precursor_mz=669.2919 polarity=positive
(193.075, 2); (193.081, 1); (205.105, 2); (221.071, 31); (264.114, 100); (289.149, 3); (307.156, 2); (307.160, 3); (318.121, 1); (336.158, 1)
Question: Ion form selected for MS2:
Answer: [2M+H]+
Question: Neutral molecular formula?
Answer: C19H18N4O2
Question: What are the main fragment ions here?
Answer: 264.114 C16H14N3O+, 221.071 C14H9N2O+
Question: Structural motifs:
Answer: amide; lactam; aniline nitrogen; nitrile; benzene ring; piperazine
Question: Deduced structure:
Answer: CC1C(=O)NCCN1C(=O)c1cccc(Nc2ccc(C#N)cc2)c1
Question: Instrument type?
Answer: Bruker timsTOF Pro 2
Question: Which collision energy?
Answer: 60 eV
Question: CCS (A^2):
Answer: 247.6
